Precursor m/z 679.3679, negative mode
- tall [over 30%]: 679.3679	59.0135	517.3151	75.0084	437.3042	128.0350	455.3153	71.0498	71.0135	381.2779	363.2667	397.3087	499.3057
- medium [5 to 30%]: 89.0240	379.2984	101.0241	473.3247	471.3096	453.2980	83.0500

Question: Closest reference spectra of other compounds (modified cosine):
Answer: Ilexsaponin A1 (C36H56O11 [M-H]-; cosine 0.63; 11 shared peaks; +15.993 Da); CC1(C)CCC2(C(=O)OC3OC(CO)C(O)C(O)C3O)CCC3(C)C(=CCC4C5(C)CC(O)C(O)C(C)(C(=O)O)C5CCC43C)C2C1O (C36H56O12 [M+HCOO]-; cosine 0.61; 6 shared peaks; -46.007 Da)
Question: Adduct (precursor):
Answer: [M-H]-
Question: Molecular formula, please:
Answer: C36H56O12
Question: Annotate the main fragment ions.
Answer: 517.3151 C30H45O7-; 455.3153 C29H43O4-; 437.3042 C29H41O3-; 75.0084 C2H3O3-; 59.0135 C2H3O2-
Question: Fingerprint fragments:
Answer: 59.0135 = acetate or sugar cross-ring ion
Question: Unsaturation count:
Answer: 9
Question: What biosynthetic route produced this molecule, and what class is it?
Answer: Terpenoids; Triterpenoids; Ursane and Taraxastane triterpenoids
Question: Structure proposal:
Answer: O(C(=O)C12CCC(C)C(C)(O)C1C1=CCC3C4(C)CC(O)C(O)C(C)(C(=O)O)C4CCC3(C)C1(C)CC2)C1OC(CO)C(O)C(O)C1O
Question: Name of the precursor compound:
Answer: Suavissimoside R1
Question: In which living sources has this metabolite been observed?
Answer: Rubus rigidus, Rubus ellipticus, among others
Question: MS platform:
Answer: Orbitrap ID-X
Question: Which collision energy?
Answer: stepped or merged NCE 20/45/60
